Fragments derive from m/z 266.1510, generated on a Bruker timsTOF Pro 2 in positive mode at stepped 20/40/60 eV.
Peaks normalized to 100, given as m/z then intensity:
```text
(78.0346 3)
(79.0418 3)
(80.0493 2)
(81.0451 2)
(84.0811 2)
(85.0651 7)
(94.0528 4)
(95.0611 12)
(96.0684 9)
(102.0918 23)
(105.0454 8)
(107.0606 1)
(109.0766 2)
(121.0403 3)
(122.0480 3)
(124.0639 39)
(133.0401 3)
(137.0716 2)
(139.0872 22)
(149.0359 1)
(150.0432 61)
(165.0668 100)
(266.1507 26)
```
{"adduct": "[M+H]+", "precursor_ion": "C13H20N3O3+", "fragments": "165.0668 C8H9N2O2+, 150.0432 C7H6N2O2+, 139.0872 C7H11N2O+, 124.0639 C6H8N2O+, 105.0454 C6H5N2+, 102.0918 C5H12NO+, 96.0684 C5H8N2+, 95.0611 C5H7N2+", "formula": "C13H19N3O3", "rdbe": "6", "groups": "methoxy, urea, pyridine", "smiles": "COc1ncc(C)cc1NC(=O)NCC1CCCO1"}
